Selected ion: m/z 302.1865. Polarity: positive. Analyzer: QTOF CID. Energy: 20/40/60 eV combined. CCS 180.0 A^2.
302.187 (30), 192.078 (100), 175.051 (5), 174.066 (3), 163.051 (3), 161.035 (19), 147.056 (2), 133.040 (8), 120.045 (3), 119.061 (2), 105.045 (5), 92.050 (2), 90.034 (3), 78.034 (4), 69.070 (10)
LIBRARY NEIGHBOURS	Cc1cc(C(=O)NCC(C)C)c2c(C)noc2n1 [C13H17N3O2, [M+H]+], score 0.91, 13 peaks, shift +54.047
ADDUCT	[M+H]+
FORMULA	C17H23N3O2
RDBE	8
SMILES	Cc1cc(C(=O)NC2CCCCCCC2)c2c(C)noc2n1
